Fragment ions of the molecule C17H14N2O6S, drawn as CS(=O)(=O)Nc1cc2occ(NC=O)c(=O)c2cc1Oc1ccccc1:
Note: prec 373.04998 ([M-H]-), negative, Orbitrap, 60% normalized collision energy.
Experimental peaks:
- abundant, above 30% of base peak: 265.06071 [C15H9N2O3-]	267.07640 [C15H11N2O3-]
- less abundant, 5-30%: 63.96187 [O2S-]	78.98532 [CH3O2S-]	175.02663	190.03748	212.07074	250.04989 [C15H8NO3-]	251.05772
- low abundance, below 5%: 41.99804 [CNO-]	249.06619 [C15H9N2O2-]	293.05580 [C16H9N2O4-]
